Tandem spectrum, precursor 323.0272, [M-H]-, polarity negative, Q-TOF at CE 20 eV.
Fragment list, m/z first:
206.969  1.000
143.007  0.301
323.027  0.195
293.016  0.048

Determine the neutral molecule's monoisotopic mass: 324.0347. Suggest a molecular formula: C11H14ClFN2O4S. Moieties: amide, alcohol, sulfonamide, benzene ring, aryl fluoride, aryl chloride. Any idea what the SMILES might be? CNC(=O)C(CO)NS(=O)(=O)Cc1ccc(F)c(Cl)c1.
